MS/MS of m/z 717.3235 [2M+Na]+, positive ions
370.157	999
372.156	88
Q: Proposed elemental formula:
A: C18H25N3O2S
Q: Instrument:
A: Bruker timsTOF Pro 2
Q: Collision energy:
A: 20/40/60 eV combined
Q: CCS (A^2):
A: 263.1
